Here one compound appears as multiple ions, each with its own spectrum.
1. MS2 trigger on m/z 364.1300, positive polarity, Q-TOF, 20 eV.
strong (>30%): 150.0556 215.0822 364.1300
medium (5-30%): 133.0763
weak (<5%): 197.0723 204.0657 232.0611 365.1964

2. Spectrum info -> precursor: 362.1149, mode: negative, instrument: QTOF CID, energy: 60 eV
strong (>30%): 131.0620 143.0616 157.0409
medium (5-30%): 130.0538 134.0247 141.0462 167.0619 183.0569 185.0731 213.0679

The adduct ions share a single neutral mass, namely 363.1227 from 364.1300 as [M+H]+; 363.1222 from 362.1149 as [M-H]-.
formula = C20H17N3O4
fragments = from the [M+H]+ precursor, 232.0611 C12H10NO4+, 215.0822 C12H11N2O2+, 150.0556 C8H8NO2+, 133.0763 C8H9N2+
smiles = c12ccc(N3CC(C(=O)Nc4cccc5[nH]ccc45)CC3=O)cc1OCO2
